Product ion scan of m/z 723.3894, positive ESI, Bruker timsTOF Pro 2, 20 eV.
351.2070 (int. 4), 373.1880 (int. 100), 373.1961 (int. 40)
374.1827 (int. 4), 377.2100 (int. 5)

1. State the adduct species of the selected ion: [2M+Na]+
2. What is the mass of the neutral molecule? 350.2006
3. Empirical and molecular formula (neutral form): C19H27FN2O3
